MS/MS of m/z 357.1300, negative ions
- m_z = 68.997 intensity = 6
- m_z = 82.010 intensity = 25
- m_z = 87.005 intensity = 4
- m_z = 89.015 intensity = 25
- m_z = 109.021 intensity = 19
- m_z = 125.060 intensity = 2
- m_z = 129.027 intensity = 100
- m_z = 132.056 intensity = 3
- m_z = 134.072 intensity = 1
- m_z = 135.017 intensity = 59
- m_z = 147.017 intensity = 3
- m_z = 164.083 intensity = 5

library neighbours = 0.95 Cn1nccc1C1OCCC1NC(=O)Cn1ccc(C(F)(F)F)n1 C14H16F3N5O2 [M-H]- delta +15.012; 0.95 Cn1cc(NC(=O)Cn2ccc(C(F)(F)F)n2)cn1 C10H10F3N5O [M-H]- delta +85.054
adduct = [M-H]-
formula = C14H17F3N6O2
precursor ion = C14H16F3N6O2-
smiles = COCc1nc2n(n1)CC(NC(=O)Cn1ccc(C(F)(F)F)n1)CC2
instrument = Bruker timsTOF Pro 2
collision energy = 60 eV
ccs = 186.0
